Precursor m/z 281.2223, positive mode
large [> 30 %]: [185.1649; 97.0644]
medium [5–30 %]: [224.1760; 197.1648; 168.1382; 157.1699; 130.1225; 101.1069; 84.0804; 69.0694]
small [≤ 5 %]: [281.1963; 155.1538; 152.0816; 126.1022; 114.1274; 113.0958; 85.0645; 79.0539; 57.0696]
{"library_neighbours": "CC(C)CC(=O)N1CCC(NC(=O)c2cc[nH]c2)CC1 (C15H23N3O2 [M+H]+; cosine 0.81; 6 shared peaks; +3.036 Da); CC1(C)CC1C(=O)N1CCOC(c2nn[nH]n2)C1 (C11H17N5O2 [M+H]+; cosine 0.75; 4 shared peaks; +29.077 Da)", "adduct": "[M+H]+", "neutral_mass": "280.2151", "candidate_formulas": "C16H28N2O2 (-0.2 ppm), C9H28N8S (-2.6 ppm), C11H29ClN6 (+2.9 ppm), C13H29FN2O3 (-4.3 ppm)", "formula": "C16H28N2O2", "diagnostic_ions": "84.0804 = tetrahydropyridinium (piperidine type), 57.0696 = butyl cation", "smiles": "C1CC(NC(=O)C2CC2(C)C)CCN1C(=O)CC(C)C", "instrument": "Orbitrap ID-X", "collision_energy": "30% (normalized)"}
